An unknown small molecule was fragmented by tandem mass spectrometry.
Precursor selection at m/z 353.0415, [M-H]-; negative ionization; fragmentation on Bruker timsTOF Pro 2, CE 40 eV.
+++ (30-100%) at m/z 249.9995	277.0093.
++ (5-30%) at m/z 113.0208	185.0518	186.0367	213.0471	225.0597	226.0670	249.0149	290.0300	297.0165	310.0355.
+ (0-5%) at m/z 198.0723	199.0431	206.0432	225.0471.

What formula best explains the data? C15H12F2N2O4S. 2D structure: CC1Oc2ccc(NS(=O)(=O)c3ccc(F)cc3F)cc2NC1=O.
